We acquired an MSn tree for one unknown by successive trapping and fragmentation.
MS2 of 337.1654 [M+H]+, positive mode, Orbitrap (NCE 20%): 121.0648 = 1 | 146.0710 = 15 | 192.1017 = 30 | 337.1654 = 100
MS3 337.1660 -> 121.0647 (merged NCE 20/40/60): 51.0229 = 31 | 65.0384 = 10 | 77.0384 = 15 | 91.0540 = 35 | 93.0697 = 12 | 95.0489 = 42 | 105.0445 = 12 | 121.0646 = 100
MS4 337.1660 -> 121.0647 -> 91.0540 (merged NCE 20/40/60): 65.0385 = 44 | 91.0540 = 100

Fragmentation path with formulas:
C19H21N4O2+ -(C11H12N4O)-> C8H9O+ -(CH2O)-> C7H7+
FORMULA: C19H20N4O2
SMILES: Cc1ccccc1OCC(=O)NCCn1ccc(-c2ccccn2)n1
